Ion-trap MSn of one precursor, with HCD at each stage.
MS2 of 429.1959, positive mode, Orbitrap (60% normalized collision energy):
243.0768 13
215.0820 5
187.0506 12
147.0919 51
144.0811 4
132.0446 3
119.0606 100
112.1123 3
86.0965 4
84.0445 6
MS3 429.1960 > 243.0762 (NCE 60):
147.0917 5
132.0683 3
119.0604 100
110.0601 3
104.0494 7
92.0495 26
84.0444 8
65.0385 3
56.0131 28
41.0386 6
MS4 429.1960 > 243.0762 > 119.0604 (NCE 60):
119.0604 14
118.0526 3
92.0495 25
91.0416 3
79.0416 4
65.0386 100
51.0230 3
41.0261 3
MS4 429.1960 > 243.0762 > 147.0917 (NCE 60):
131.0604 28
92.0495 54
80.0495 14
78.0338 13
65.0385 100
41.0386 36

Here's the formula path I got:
C22H29N4O3S+ -(C9H18N2S)-> C13H11N2O3+ -(C6H4O3)-> C7H7N2+
C22H29N4O3S+ -(C9H18N2S)-> C13H11N2O3+ -(C4O3)-> C9H11N2+
{"adduct": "[M+H]+", "formula": "C22H28N4O3S", "smiles": "CCN(CC)CCCN1C(=O)C(O)=C(C(=O)c2sc(C)nc2C)C1c1ccncc1"}
